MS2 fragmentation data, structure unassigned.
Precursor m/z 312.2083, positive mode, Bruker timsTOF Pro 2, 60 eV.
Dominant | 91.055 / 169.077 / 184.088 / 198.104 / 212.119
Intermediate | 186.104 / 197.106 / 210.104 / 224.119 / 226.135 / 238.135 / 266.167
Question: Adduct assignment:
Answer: [M+H]+
Question: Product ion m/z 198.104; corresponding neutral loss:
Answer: C7H14O
Question: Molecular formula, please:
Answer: C19H25N3O
Question: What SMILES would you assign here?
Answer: COCC1CCCCN(c2ccnc(Cc3ccccc3)n2)C1
Question: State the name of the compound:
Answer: 1-(2-benzylpyrimidin-4-yl)-3-(methoxymethyl)azepane
